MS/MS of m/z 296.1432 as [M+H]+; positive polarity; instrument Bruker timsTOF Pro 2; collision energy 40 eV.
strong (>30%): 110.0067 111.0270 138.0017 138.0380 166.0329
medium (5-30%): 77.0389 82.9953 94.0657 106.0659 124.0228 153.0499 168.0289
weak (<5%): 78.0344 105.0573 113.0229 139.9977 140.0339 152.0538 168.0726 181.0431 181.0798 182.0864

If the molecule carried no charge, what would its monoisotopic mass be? 295.1354
What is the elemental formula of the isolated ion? C14H22N3O2S+
What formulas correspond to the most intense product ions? 166.0329 C8H8NOS+; 138.0380 C7H8NS+; 138.0017 C6H4NOS+; 124.0228 C6H6NS+; 110.0067 C5H4NS+
What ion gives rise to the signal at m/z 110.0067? C5H4NS+
Fragment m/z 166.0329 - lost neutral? C6H14N2O
Q: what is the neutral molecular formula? C14H21N3O2S
Total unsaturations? 6
Q: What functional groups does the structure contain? amide; thioether; pyridine
Structure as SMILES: c1cnc(SCC)cc1C(=O)N(C)CC(=O)NCCC
